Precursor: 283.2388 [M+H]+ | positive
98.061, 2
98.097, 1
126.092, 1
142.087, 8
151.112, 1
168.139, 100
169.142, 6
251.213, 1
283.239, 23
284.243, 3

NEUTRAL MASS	282.2307
CANDIDATE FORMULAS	C16H30N2O2 (+2.8 ppm), C9H27FN8O (+8.3 ppm)
FORMULA	C16H30N2O2
FRAGMENTS	168.139 C10H18NO+, 142.087 C7H12NO2+
SMILES	COC1CCN(C(=O)N2CCCC2CC(C)(C)C)CC1
INSTRUMENT	Bruker timsTOF Pro 2
COLLISION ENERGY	20 eV
CCS	167.3
